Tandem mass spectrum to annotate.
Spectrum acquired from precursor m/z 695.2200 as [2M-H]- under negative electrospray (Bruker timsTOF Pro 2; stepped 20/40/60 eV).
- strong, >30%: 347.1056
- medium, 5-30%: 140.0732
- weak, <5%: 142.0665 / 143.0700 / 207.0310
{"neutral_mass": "348.1144", "fragments": "140.0732 C7H10NO2-", "formula": "C17H20N2O4S", "rdbe": "9", "groups": "carboxylic acid, sulfonamide, benzene ring, pyridine, piperidine", "smiles": "Cc1ccc2cccnc2c1S(=O)(=O)N1CCC(C(=O)O)C(C)C1"}
